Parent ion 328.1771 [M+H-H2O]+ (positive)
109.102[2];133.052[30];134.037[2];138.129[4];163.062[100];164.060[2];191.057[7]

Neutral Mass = 345.1801
Formula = C17H23N5O3
Smiles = Cn1ncc2c(=O)n(CC(=O)N3CCC(O)(C4CCC4)CC3)cnc21
Instrument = Bruker timsTOF Pro 2
Collision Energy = 40 eV
Ccs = 184.3
